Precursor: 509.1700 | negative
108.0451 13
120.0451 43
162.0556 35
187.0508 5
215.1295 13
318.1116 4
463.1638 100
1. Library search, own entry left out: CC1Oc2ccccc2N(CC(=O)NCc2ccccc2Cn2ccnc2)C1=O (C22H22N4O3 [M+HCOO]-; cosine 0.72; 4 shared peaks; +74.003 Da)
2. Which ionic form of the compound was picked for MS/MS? [M+HCOO]-
3. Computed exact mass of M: 464.1728
4. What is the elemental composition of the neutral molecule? C24H25ClN6O2
5. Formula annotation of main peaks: 463.1638 C24H24ClN6O2-, 318.1116 C15H17ClN5O-, 162.0556 C9H8NO2-, 120.0451 C7H6NO-, 108.0451 C6H6NO-
6. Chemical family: Diazinanes / Piperazines
7. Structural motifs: amide, tertiary amine, aniline nitrogen, benzene ring, piperazine, pyrimidine, aryl chloride
8. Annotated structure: C=CC(=O)Nc1cccc(Oc2nc(Nc3ccc(N4CCN(C)CC4)cc3)ncc2Cl)c1
9. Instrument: Orbitrap ID-X
10. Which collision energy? merged NCE 15/20/60
